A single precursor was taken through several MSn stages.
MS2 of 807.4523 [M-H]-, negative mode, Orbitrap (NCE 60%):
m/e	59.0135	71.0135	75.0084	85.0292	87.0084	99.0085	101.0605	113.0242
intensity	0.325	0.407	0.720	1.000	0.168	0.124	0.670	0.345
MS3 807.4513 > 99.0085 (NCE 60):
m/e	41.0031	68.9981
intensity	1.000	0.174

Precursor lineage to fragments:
C43H67O14- -(C39H64O11)-> C4H3O3-
formula	C43H68O14
np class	Terpenoids; Triterpenoids; Oleanane triterpenoids
name	Gymnemic acid II
smiles	C1C2C3=CCC4C5(C)CCC(OC6OC(C(=O)O)C(O)C(O)C6O)C(C)(CO)C5CCC4(C)C3(C)CC(O)C2(COC(C)=O)C(O)C(OC(=O)C(C)CC)C1(C)C
